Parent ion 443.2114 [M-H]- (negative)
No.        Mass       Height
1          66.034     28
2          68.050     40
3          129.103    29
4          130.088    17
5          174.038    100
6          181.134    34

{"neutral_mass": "444.2195", "candidate_formulas": "C15H28N10O6 (-1.5 ppm), C25H33ClN2O3 (+1.6 ppm), C23H32N4O3S (-1.9 ppm), C23H38ClO4P (-2.1 ppm), C15H33FN6O6S (+4.6 ppm); 68 CHNOPSFCl formulas within 5 ppm", "formula": "C23H32N4O3S", "precursor_ion": "C23H31N4O3S-", "fragments": "181.134 C10H17N2O-; 174.038 C10H8NS-; 68.050 C4H6N-", "smiles": "Cc1ncsc1-c1ccc(C(C)NC(=O)C2CC(O)CN2C(=O)C(N)C(C)(C)C)cc1", "name": "E3 ligase Ligand 1A", "instrument": "Orbitrap ID-X", "collision_energy": "NCE 60%"}
